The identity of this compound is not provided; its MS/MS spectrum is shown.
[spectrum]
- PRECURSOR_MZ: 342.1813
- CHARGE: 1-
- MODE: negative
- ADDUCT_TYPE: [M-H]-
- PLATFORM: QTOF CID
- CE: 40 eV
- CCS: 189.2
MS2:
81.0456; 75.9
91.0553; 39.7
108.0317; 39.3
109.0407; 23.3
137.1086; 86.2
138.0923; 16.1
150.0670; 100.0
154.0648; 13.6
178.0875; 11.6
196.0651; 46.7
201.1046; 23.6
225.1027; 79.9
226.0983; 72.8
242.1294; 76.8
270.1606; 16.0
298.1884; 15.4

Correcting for [M-H]-, the parent compound comes out at 342.1813 + 1.0073 = 343.1886 Da.
Mass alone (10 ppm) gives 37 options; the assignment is C19H25N3O3, error -3.0 ppm, RDBE 9.
Consistent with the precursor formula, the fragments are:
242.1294 C14H16N3O-, loss of C5H8O2
226.0983 C13H12N3O-, loss of C6H12O2
225.1027 C14H13N2O-, loss of C5H11NO2
196.0651 C12H8N2O-, loss of C7H16NO2
150.0670 C7H8N3O-, loss of C12H16O2
137.1086 C8H13N2-, loss of C11H11NO3
81.0456 C4H5N2-, loss of C15H19NO3
Which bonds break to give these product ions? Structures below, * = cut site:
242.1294 *C(C)N(Cc1ccccc1)C(=O)c1cnn(*)c1C
137.1086 *c1cnn(C(C)(C)C)c1C
81.0456 *c1cnn(*)c1C
These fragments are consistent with 2-[N-benzyl-1-(1-tert-butyl-5-methyl-1H-pyrazol-4-yl)formamido]propanoic acid, C19H25N3O3 (c1(C(=O)N(Cc2ccccc2)C(C)C(=O)O)cnn(C(C)(C)C)c1C).
